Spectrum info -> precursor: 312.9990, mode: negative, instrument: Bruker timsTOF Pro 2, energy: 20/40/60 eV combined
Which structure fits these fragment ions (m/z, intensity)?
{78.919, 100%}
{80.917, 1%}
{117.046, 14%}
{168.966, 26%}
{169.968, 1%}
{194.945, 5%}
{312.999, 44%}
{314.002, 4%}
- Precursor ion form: [M-H]-
- Deduce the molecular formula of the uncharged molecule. C15H11BrN2O
- Known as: 2-(4-bromophenyl)-N-(4-cyanophenyl)acetamide
- Structural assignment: N#Cc1ccc(NC(=O)Cc2ccc(Br)cc2)cc1
